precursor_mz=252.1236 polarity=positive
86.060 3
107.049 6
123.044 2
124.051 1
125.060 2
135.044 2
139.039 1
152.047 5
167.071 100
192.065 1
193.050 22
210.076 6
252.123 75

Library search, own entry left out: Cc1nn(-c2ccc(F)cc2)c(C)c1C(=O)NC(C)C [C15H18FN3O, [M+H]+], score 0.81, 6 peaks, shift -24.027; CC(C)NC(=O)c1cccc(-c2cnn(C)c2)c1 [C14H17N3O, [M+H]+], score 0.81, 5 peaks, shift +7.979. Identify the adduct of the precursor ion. [M+H]+. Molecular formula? C13H17NO4. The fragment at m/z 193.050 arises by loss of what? C3H9N. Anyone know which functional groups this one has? amide; methoxy; benzene ring. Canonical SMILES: COc1cc(C(=O)NC(C)C)cc2c1OCCO2. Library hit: 8-methoxy-N-(propan-2-yl)-2,3-dihydro-1,4-benzodioxine-6-carboxamide. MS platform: Bruker timsTOF Pro 2. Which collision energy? 20 eV. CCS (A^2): 157.5.
